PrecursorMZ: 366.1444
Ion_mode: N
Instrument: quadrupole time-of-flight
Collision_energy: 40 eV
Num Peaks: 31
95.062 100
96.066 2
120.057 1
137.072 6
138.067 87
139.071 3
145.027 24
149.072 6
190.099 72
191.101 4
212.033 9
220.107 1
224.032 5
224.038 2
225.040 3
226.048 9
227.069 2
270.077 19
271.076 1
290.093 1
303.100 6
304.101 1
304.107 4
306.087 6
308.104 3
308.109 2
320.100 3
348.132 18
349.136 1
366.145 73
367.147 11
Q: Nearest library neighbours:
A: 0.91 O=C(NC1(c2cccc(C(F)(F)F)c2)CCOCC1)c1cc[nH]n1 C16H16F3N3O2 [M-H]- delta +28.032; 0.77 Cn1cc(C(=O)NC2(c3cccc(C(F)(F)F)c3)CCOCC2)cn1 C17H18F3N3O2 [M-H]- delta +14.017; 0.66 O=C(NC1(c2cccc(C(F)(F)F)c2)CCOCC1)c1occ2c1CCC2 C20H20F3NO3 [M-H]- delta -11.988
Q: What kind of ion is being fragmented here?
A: [M-H]-
Q: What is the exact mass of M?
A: 367.1508
Q: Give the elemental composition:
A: C18H20F3N3O2
Q: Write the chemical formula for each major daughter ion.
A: 348.132 C18H17F3N3O-, 270.077 C13H11F3NO2-, 226.048 C11H7F3NO-, 212.033 C10H5F3NO-, 190.099 C10H12N3O-, 145.027 C7H4F3-, 138.067 C6H8N3O-, 95.062 C5H7N2-
Q: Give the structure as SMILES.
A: Cc1[nH]nc(C(=O)NC2(c3cccc(C(F)(F)F)c3)CCOCC2)c1C
